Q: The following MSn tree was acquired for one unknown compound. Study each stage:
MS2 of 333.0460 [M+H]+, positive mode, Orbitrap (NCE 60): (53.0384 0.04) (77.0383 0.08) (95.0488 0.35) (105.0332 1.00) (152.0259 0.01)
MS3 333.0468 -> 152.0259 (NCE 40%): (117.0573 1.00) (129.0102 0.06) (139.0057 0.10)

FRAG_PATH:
C16H14ClN2O2S+ -(C8H7NO2S)-> C8H7ClN+
Formula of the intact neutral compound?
C16H13ClN2O2S
Annotated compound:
1-benzoyl-3-(4-chlorophenyl)-4-hydroxy-2-imidazolidinethione
Give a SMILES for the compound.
O=C(c1ccccc1)N1CC(O)N(c2ccc(Cl)cc2)C1=S
